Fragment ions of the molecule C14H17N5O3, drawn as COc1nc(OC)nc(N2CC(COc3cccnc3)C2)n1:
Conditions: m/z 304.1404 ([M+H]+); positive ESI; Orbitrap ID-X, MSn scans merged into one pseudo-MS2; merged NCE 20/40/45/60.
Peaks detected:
69.0446, 23 / 72.0443, 8 / 96.0442, 20 "C5H6NO+" / 110.0599, 8 "C6H8NO+" / 148.0755, 8 "C9H10NO+" / 169.0720, 26 "C6H9N4O2+" / 209.1034, 36 "C9H13N4O2+" / 304.1403, 100 "C14H18N5O3+"
